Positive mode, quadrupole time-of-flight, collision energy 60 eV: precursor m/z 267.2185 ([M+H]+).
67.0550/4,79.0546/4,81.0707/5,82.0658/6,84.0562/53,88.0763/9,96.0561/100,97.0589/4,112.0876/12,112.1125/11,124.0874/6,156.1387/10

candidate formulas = C14H26N4O (+2.1 ppm), C11H27FN4O2 (-2.2 ppm), C7H23FN10 (+7.9 ppm)
formula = C14H26N4O
fragments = 156.1387 C9H18NO+; 112.1125 C7H14N+; 112.0876 C5H10N3+; 96.0561 C4H6N3+; 84.0562 C3H6N3+
smiles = CCn1nnc(C)c1CN1CC(C)(C)CCC1CO
